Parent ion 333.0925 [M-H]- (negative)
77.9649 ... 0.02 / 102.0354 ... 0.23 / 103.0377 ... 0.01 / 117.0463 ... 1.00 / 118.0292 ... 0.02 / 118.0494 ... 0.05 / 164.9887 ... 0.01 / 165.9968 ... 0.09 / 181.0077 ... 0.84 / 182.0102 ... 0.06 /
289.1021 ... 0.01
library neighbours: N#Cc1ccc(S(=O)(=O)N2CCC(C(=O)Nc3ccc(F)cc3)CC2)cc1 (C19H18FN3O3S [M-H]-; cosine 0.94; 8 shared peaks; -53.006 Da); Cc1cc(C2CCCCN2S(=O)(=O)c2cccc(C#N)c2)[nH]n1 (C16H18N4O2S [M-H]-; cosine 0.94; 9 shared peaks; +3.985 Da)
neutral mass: 334.0987
formula: C16H18N2O4S
smiles: N#Cc1ccccc1S(=O)(=O)N1CCC(C2(C(=O)O)CC2)CC1
name: 1-[1-(2-cyanobenzenesulfonyl)piperidin-4-yl]cyclopropane-1-carboxylic acid
instrument: Bruker timsTOF Pro 2
collision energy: 40 eV
ccs: 174.1
